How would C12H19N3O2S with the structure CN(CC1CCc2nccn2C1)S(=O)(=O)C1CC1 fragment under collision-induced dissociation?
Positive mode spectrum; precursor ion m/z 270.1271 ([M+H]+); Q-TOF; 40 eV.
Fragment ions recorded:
(81.0451, 6) [C4H5N2+] (82.0528, 33) [C4H6N2+] (84.0811, 5) [C5H10N+] (95.0611, 13) [C5H7N2+] (96.0683, 9) [C5H8N2+] (107.0611, 10) [C6H7N2+] (121.0768, 100) [C7H9N2+] (122.0843, 51) [C7H10N2+] (135.0927, 5) [C8H11N2+] (136.0876, 3) [C7H10N3+] (136.1002, 10) [C8H12N2+] (150.1032, 14) [C8H12N3+] (164.1189, 5) [C9H14N3+] (270.1266, 11) [C12H20N3O2S+]
CCS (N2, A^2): 156.4
